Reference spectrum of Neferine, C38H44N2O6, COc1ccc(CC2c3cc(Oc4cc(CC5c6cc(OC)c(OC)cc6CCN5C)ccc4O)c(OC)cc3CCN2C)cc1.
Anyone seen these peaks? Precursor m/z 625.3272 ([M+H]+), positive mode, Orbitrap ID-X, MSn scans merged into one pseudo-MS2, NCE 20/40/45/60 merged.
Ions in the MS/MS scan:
121.0647  14.2 (C8H9O+), 145.0887  15.9 (C10H11N+), 162.0915  15.4 (C10H12NO+), 176.1072  12.4 (C11H14NO+), 188.0708  8.9 (C11H10NO2+), 190.0864  45.6 (C11H12NO2+), 191.0942  15.6 (C11H13NO2+), 206.1178  100.0 (C12H16NO2+)
